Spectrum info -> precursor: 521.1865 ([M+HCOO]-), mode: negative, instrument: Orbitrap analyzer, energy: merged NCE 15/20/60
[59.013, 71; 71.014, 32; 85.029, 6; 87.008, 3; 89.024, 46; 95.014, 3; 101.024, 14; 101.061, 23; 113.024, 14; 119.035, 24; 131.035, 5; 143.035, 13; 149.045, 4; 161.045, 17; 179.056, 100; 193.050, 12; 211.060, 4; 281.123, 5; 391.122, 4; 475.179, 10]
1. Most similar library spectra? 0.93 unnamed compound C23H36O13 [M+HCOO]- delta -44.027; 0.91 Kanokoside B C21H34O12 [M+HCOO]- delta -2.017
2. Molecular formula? C21H32O12
3. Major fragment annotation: 179.056 C6H11O6-, 89.024 C3H5O3-, 59.013 C2H3O2-
4. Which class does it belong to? Organooxygen compounds / Carbohydrates and carbohydrate conjugates
5. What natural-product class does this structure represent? Terpenoids; Monoterpenoids
6. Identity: Kanokoside A
7. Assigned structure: CC(C)CC(=O)OC1OC=C(COC2OC(CO)C(O)C(O)C2O)C2C3OC3C(O)(CO)C12
8. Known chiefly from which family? Caprifoliaceae
